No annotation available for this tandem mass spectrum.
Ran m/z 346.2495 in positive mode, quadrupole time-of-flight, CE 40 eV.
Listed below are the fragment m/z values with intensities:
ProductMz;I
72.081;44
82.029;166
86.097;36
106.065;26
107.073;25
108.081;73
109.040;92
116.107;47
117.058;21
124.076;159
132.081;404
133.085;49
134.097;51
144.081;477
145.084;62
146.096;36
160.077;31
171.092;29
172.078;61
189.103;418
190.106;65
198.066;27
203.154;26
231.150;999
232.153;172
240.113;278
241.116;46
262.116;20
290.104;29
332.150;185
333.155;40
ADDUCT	[M+H]+
FORMULA	C20H31N3O2
SMILES	CC(C)N1CCC(Nc2ccccc2CN2CCC(CO)CC2)C1=O
NAME	3-[(2-{[4-(hydroxymethyl)piperidin-1-yl]methyl}phenyl)amino]-1-(propan-2-yl)pyrrolidin-2-one
